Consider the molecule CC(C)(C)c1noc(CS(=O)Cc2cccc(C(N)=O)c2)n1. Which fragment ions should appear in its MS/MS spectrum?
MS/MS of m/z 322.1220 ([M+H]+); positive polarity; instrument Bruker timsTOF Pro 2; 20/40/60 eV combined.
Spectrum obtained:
abundant (above 30% of base peak): 134.061 [C8H8NO+], 305.096 [C15H17N2O3S+] | less abundant (5-30%): 77.039 [C6H5+], 79.055 [C6H7+], 89.039 [C7H5+], 90.047 [C7H6+], 106.066 [C7H8N+], 118.042 | low abundance (below 5%): 116.050 [C8H6N+], 140.095 [C7H12N2O+], 166.009, 322.123 [C15H20N3O3S+]
CCS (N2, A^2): 169.7
